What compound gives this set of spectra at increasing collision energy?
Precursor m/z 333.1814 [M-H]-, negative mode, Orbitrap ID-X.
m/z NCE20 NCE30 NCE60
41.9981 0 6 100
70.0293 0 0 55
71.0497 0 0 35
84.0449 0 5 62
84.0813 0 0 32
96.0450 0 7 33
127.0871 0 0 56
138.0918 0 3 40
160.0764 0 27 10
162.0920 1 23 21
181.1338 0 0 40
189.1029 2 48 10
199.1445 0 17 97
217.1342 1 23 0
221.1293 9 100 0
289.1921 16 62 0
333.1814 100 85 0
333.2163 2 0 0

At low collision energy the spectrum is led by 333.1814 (C18H25N2O4-); at high energy, 41.9981 (CNO-) takes over.
fragments	289.1921 C17H25N2O2-; 221.1293 C12H17N2O2-; 217.1342 C13H17N2O-; 199.1445 C10H19N2O2-; 189.1029 C11H13N2O-; 181.1338 C10H17N2O-; 162.0920 C10H12NO-; 160.0764 C10H10NO-
formula	C18H26N2O4
smiles	CC(C)C1CN(C(C)C(=O)NCc2ccc(C(=O)O)cc2)CCO1
